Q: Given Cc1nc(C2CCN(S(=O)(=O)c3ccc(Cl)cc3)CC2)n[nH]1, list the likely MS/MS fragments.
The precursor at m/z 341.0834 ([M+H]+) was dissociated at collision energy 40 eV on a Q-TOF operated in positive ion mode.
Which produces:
# over 30%
110.071 [C5H8N3+] 138.090 151.098 [C7H11N4+] 163.022
# 5 to 30%
82.065 [C5H8N+] 84.056 [C3H6N3+] 97.064 124.087 [C6H10N3+] 147.027 165.114 [C8H13N4+] 210.988
Collision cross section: 175.8
